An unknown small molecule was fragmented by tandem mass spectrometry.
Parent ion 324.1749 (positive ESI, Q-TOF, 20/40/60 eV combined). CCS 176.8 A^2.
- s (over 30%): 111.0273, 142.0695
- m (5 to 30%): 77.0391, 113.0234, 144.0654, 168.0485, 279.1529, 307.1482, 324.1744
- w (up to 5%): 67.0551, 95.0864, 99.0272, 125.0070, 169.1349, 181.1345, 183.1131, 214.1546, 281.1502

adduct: [M+H]+
formula: C16H25N3O2S
smiles: CN(CCc1cccs1)C(=O)NCC1CCC(C(N)=O)CC1
